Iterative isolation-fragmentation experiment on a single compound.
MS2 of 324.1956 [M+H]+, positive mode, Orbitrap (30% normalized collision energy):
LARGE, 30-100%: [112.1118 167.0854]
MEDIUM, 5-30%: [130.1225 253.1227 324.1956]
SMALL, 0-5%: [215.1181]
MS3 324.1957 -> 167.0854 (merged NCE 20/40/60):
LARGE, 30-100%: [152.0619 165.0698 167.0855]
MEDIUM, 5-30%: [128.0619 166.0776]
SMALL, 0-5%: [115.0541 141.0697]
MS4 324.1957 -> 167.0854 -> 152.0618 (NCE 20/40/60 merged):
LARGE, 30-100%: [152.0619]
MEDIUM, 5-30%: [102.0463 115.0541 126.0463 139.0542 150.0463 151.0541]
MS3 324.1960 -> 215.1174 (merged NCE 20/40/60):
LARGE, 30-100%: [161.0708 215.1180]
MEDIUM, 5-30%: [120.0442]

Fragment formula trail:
C21H26NO2+ -(C8H15NO2)-> C13H11+ -(CH3)-> C12H8+
- What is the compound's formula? C21H25NO2
- Structure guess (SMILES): CC(CN1CCCC1)OC(=O)C(c1ccccc1)c1ccccc1
- Title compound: 1-pyrrolidin-1-ylpropan-2-yl 2,2-diphenylacetate
